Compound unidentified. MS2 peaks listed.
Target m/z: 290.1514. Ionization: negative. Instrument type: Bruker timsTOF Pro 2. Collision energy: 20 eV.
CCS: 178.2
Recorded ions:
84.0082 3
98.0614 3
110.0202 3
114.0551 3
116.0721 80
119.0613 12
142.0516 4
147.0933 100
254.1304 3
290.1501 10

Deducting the [M-H]- adduct from the precursor gives 290.1514 + 1.0073 = 291.1587 Da.
Candidates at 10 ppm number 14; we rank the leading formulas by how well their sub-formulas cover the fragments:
C9H22N7O2P +4.9 ppm, 96%
C8H18FN9O2 +6.6 ppm, 95%
C15H21N3O3 +1.3 ppm, 94%
C13H23F2N3S +2.1 ppm, 57%
Rather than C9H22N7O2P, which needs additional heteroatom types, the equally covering C15H21N3O3 is selected (+1.3 ppm, RDBE 7).
Explained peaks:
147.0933 C9H11N2-, loss of C6H9NO3
142.0516 C6H8NO3-, loss of C9H12N2
119.0613 C7H7N2-, loss of C8H13NO3
116.0721 C5H10NO2-, loss of C10H10N2O
114.0551 C5H8NO2-, loss of C10H12N2O
Fragment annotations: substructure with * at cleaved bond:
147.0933 *Nc1ccc(C2CCC2)cn1
142.0516 *C(=O)N1CC(O)CC1CO
116.0721 *N1CC(O)CC1CO
114.0551 *N1CC(O)CC1CO
Final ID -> C1C(O)CC(CO)N1C(=O)Nc1ccc(C2CCC2)cn1 | C15H21N3O3
The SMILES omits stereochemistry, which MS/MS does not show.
